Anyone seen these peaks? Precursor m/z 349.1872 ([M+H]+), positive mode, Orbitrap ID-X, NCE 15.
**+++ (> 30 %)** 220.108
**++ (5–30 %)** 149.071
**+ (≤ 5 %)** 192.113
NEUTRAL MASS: 348.1798
PRECURSOR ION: C17H25N4O4+
FRAGMENTS: 220.108 C11H14N3O2+, 149.071 C8H9N2O+
FORMULA: C17H24N4O4
RDBE: 8
GROUPS: carboxylic acid, amide, piperidine, pyrazole
SMILES: C1(c2cnn(C)c2)CC1C(=O)N(C)CC(=O)N1CCCC(C(=O)O)C1
